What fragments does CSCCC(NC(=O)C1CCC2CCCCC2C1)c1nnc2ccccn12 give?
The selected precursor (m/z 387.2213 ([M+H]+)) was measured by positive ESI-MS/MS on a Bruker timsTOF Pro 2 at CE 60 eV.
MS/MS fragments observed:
m/z & I & assignment \\
67.054 & 3 & C5H7+ \\
79.054 & 4 & C6H7+ \\
81.070 & 26 & C6H9+ \\
93.045 & 14 &  \\
95.086 & 20 & C7H11+ \\
120.056 & 100 & C6H6N3+ \\
137.133 & 3 & C10H17+ \\
146.072 & 18 & C8H8N3+ \\
